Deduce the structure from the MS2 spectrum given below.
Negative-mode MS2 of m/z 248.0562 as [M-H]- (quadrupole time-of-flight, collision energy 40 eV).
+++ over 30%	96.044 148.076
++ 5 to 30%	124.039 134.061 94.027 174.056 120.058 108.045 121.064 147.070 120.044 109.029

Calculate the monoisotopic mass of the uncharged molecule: 249.0637
Mass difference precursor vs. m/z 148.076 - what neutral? C3O4
Which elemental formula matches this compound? C12H11NO5
Top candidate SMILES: Cc1occc1C(=O)NCc1ccc(C(=O)O)o1
